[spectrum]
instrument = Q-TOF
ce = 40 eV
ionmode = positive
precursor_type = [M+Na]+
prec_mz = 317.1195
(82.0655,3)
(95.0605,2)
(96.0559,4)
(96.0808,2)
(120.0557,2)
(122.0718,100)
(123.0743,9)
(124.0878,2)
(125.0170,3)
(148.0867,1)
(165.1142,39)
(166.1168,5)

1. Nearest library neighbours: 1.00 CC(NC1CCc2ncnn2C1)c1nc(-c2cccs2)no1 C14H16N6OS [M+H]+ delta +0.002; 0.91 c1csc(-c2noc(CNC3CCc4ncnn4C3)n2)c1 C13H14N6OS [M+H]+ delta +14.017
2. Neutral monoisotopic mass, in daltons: 294.1314
3. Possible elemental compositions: C14H19FN4S (-4.0 ppm), C15H25Cl2F (-4.9 ppm), C13H26O3S2 (-7.0 ppm); 26 CHNOPSFCl formulas within 10 ppm
4. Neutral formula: C14H19FN4S
5. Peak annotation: 165.1142 C8H13N4+, 122.0718 C6H8N3+, 96.0559 C4H6N3+
6. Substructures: secondary amine; tertiary amine; pyrrolidine; thiophene; imidazole
7. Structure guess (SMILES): FC1CC(CNCc2ncc[nH]2)N(Cc2cccs2)C1
8. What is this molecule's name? {[(2S,4S)-4-fluoro-1-[(thiophen-2-yl)methyl]pyrrolidin-2-yl]methyl}[(1H-imidazol-2-yl)methyl]amine
